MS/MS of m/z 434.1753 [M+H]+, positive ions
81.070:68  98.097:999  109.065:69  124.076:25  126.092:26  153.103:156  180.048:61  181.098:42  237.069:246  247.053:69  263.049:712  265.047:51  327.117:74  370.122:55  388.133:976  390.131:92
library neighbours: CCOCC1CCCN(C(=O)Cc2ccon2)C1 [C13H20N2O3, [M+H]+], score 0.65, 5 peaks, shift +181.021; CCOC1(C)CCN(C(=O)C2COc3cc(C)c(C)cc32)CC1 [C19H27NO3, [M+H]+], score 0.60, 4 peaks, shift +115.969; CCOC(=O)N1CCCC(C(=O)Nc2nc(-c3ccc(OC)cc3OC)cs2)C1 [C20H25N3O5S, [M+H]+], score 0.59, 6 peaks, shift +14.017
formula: C21H27N3O5S
groups: ester, amide, imide, urea, thiophene
smiles: CCOC(=O)c1c(NC(=O)CN2C(=O)NC3(CCCCC3)C2=O)sc2c1CCCC2
instrument: Bruker timsTOF Pro 2
collision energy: 40 eV
ccs: 211.7
